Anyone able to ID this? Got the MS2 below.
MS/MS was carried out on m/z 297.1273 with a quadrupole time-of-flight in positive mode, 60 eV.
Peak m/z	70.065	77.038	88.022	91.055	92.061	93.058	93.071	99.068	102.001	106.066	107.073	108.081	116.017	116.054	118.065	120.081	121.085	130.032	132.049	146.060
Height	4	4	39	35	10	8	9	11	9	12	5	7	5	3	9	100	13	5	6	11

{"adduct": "[M+H]+", "formula": "C14H20N2O3S", "smiles": "c1(NC(=O)CSCC(=O)NCCCO)ccc(C)cc1"}
